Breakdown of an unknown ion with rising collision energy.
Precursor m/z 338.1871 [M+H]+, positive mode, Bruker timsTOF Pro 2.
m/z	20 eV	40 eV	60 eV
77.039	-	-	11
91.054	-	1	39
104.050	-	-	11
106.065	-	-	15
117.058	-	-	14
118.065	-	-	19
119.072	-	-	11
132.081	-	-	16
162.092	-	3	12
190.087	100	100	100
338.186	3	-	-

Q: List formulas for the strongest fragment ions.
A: 190.087 C11H12NO2+; 162.092 C10H12NO+; 132.081 C9H10N+; 119.072 C8H9N+; 118.065 C8H8N+; 117.058 C8H7N+; 106.065 C7H8N+; 104.050 C7H6N+
Q: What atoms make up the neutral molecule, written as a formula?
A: C20H23N3O2
Q: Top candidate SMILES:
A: O=C(c1ccc(N2CCOCC2)cc1)N(Cc1ccccn1)C1CC1
Q: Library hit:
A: N-cyclopropyl-4-(morpholin-4-yl)-N-[(pyridin-2-yl)methyl]benzamide
